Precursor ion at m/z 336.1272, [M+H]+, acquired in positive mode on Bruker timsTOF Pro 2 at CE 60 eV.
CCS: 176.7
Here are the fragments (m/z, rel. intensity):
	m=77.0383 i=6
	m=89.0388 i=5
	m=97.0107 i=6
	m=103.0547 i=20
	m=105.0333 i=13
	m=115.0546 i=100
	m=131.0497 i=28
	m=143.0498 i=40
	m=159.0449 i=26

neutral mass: 335.1191
precursor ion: C17H22NO4S+
fragments: 143.0498 C10H7O+, 115.0546 C9H7+, 77.0383 C6H5+
diagnostic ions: 77.0383 = phenyl
formula: C17H21NO4S
rdbe: 8
groups: sulfonamide; benzene ring
smiles: CCOc1ccc(S(=O)(=O)NCC2CCCO2)c2ccccc12
